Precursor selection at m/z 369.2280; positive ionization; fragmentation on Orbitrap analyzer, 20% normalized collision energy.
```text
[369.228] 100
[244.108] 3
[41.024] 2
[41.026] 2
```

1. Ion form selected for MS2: [M+H]+
2. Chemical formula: C21H28N4O2
3. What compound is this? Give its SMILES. CCOC(=O)c1nc(N2CCN(C3CCCCC3)CC2)c2ccccc2n1
